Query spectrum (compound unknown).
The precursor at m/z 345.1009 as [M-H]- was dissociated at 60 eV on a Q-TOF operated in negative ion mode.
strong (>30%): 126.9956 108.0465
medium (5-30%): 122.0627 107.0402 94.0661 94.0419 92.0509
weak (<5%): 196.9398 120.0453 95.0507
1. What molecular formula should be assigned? C18H19ClN2O3
2. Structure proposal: Cc1cccn(CC(=O)NC2CCCOc3c(Cl)cccc32)c1=O
